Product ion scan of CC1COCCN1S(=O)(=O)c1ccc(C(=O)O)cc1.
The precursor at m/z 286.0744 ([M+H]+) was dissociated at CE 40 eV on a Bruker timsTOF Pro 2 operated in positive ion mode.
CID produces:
65.039:25 C5H5+; 70.065:3 C4H8N+; 71.073:8 C4H9N+; 75.023:3 C6H3+; 86.060:29 C4H8NO+; 93.034:14 C6H5O+; 100.077:5 C5H10NO+; 103.018:5 C7H3O+; 121.029:100 C7H5O2+; 139.041:2; 184.992:2 C7H5O4S+
